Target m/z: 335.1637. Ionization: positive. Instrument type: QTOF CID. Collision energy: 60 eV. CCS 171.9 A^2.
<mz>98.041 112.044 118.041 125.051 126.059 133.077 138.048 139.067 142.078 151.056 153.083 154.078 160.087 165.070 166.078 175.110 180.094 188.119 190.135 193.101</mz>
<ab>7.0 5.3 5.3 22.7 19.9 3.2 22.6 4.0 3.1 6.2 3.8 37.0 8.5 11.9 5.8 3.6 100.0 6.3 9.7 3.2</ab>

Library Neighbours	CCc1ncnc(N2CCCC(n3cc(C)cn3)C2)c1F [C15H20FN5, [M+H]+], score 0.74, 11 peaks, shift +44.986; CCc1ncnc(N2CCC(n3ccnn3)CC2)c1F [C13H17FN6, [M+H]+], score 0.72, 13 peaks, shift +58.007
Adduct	[M+H]+
Candidate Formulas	C15H19FN6O2 (+3.2 ppm), C10H19F5N6O (+7.1 ppm), C14H26F4O2S (-7.6 ppm); 48 CHNOPSFCl formulas within 10 ppm
Formula	C15H19FN6O2
Fragments	180.094 C9H11FN3+; 154.078 C7H9FN3+; 125.051 C6H6FN2+
Smiles	CCc1ncnc(N2CCCC(n3cc(C(=O)OC)nn3)C2)c1F
Name	methyl 1-[1-(6-ethyl-5-fluoropyrimidin-4-yl)piperidin-3-yl]-1H-1,2,3-triazole-4-carboxylate
